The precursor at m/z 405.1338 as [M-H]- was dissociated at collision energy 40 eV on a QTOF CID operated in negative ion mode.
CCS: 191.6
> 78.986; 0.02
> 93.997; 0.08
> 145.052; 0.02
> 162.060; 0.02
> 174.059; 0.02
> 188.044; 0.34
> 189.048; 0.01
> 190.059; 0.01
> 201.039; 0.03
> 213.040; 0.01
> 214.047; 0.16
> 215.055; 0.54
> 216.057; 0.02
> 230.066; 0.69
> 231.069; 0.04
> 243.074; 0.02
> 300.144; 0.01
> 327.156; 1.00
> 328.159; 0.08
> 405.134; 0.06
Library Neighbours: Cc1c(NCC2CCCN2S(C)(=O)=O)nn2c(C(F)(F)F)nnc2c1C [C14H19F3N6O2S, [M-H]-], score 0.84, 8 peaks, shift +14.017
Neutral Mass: 406.1399
Candidate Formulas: C15H21F3N6O2S (+2.9 ppm), C12H28ClFN6O2S2 (+5.7 ppm), C15H27N4O5PS (-7.1 ppm); 172 CHNOPSFCl formulas within 10 ppm
Formula: C15H21F3N6O2S
Fragments: 327.156 C14H18F3N6-; 230.066 C8H7F3N5-; 215.055 C8H6F3N4-; 93.997 CH4NO2S-
Smiles: Cc1c(NCC2CCN(S(C)(=O)=O)CC2)nn2c(C(F)(F)F)nnc2c1C
